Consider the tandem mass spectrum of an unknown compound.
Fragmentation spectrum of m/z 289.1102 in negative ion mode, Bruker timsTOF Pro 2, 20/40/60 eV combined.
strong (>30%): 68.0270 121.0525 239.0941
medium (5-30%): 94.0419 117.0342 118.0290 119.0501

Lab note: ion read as [M-H]-, so M = 289.1102 + 1.0073 = 290.1175 Da.
There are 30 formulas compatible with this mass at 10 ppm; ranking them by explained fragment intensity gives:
C14H15FN4O2 -1.5 ppm, 100%
C17H14N4O +2.5 ppm, 100%
C12H14F4N4 +7.0 ppm, 100%
C16H18O5 +7.1 ppm, 100%
C10H11FN10 +7.8 ppm, 100%
Spectrum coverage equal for C14H15FN4O2 and C16H18O5. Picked C14H15FN4O2, -1.5 ppm, RDBE 9.
How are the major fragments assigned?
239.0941 C13H11N4O-, loss of CH3FO
121.0525 C5H5N4-, loss of C9H9FO2
119.0501 C8H7O-, loss of C6H7FN4O
117.0342 C8H5O-, loss of C6H9FN4O
68.0270 C2H2N3-, loss of C12H12FNO2
Putative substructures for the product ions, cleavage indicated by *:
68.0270 *n1cncn1
Our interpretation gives N-[3-(2-fluorophenyl)oxetan-3-yl]-2-(1H-1,2,4-triazol-1-yl)propanamide (C14H15FN4O2): CC(C(=O)NC1(c2ccccc2F)COC1)n1cncn1
